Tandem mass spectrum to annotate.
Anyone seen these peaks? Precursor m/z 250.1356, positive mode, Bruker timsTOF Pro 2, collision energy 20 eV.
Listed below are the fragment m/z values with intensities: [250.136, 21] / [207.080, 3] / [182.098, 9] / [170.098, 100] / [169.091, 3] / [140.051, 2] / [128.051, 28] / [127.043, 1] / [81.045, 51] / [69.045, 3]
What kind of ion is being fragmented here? [M+H]+. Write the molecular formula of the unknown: C13H16FN3O. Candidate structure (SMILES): c1(F)ccc(NCc2ncc[nH]2)c(OCCC)c1.
